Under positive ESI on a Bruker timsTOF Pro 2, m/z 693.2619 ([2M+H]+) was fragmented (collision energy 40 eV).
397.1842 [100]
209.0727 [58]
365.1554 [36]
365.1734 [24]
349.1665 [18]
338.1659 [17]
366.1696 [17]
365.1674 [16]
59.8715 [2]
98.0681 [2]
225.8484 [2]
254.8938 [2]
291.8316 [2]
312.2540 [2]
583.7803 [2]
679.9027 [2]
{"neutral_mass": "346.1275", "formula": "C14H20F2N4O2S"}
